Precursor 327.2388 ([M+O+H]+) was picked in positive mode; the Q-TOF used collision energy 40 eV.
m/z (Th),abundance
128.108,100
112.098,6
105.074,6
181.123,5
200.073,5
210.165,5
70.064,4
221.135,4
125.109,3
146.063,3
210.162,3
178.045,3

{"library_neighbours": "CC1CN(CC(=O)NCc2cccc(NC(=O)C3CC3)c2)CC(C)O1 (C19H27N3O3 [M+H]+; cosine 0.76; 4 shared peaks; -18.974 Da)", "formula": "C16H30N4O2", "precursor_ion": "C16H31N4O3+", "groups": "amide, tertiary amine, piperazine, morpholine", "name": "N-cyclopropyl-2-{4-[2-(3-methylmorpholin-4-yl)ethyl]piperazin-1-yl}acetamide", "smiles": "CC1COCCN1CCN1CCN(CC(=O)NC2CC2)CC1"}
